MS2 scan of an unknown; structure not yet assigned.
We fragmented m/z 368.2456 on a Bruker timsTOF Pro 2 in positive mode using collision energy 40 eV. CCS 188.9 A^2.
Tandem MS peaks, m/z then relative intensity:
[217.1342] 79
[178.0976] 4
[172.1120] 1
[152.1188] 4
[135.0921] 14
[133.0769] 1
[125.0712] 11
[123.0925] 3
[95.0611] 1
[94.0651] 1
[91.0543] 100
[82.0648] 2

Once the [M+H]+ adduct is accounted for, M = 368.2456 - 1.0073 = 367.2383 Da.
10 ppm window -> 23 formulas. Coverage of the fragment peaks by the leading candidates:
C18H30FN5O2 -0.1 ppm, 100%
C19H34N3O2P -1.5 ppm, 100%
C20H34ClN3O -2.0 ppm, 64%
C21H29N5O +3.0 ppm, 100%
C18H33N5OS -6.1 ppm, 100%
Parsimony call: C21H29N5O (+3.0 ppm, RDBE 10) beats C18H30FN5O2, which covers the fragments equally but needs more heteroatom kinds.
Interpretation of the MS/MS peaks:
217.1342 C13H17N2O+, loss of C8H13N3
178.0976 C9H12N3O+, loss of C12H18N2
152.1188 C8H14N3+, loss of C13H16N2O
135.0921 C8H11N2+, loss of C13H19N3O
125.0712 C6H9N2O+, loss of C15H21N3
91.0543 C7H7+, loss of C14H23N5O; benzyl/tropylium
Structure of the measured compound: N-[(1-benzylpyrrolidin-3-yl)methyl]-3-(1-methyl-1H-pyrazol-4-yl)pyrrolidine-1-carboxamide, C21H29N5O, Cn1cc(C2CCN(C(=O)NCC3CCN(Cc4ccccc4)C3)C2)cn1.
Stereo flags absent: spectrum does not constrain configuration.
